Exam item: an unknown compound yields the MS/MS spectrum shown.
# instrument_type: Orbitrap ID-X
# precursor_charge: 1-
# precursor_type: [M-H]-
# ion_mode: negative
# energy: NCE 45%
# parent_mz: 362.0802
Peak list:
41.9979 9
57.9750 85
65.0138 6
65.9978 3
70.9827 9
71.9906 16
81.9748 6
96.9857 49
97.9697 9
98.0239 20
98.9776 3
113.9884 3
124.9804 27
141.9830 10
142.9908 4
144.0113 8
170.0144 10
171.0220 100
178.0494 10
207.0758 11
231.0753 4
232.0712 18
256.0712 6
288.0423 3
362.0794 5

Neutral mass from [M-H]-: 362.0802 + 1.0073 = 363.0875 Da.
Of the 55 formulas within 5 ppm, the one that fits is C16H17N3O5S (-3.9 ppm, RDBE 10).
Major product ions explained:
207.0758 C10H11N2O3-, loss of C6H5NO2S
171.0220 C6H7N2O2S-, loss of C10H9NO3
124.9804 C4HN2OS-, loss of C12H15NO4
98.0239 C4H4NO2-, loss of C12H12N2O3S
96.9857 C3HN2S-, loss of C13H15NO5
Annotation: c1(C(=O)OCC)csc(NC(=O)C2CC(=O)N(Cc3ccco3)C2)n1, C16H17N3O5S
